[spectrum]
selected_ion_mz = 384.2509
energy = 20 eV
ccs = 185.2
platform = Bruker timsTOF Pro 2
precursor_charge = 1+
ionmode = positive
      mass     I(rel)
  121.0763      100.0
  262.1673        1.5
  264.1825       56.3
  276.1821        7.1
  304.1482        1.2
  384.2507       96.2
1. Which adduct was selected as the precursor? [M+H]+
2. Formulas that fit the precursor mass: C22H32F3NO (+0.1 ppm), C20H29N7O (+0.7 ppm), C19H33F4NO2 (-2.9 ppm), C17H33N7OS (-8.1 ppm); 36 CHNOPSFCl formulas within 10 ppm
3. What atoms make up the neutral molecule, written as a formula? C20H29N7O
4. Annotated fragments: 276.1821 C14H22N5O+, 264.1825 C13H22N5O+, 121.0763 C7H9N2+
5. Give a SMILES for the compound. C1(NCc2cnc3n2CCC3)CCN(c2nc(C(=O)N(C)C)nc(C)c2C)C1
